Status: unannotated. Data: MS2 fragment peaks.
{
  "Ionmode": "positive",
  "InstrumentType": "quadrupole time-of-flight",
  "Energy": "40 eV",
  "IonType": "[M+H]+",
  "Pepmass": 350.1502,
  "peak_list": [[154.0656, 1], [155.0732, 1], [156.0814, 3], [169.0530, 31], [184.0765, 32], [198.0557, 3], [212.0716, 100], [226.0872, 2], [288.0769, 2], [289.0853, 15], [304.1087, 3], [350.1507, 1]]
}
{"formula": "C20H19N3O3", "smiles": "CCOc1ncccc1NC(=O)c1ccc(OC)c(-c2ccccn2)c1"}
